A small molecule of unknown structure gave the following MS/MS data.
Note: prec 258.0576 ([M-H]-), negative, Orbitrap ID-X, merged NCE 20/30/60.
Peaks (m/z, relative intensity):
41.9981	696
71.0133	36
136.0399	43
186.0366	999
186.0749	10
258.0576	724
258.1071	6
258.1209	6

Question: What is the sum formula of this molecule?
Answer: C11H11F2NO4
Question: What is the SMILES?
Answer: O=C(O)CCNC(=O)c1cccc(OC(F)F)c1
